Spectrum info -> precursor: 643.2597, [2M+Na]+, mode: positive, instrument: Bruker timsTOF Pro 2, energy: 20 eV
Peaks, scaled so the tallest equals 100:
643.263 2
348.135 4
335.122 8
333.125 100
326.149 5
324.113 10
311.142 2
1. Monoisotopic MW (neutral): 310.1351
2. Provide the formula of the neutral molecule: C15H22N2O3S
